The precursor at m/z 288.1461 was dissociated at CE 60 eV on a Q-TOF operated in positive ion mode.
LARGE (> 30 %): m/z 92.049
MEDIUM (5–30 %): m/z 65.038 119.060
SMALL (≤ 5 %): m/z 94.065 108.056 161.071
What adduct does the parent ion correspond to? [M+H]+. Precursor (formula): C14H18N5O2+. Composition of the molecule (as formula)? C14H17N5O2. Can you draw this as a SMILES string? n1[nH]c(C2CN(C(=O)c3cccc(C)n3)CCO2)nc1C.
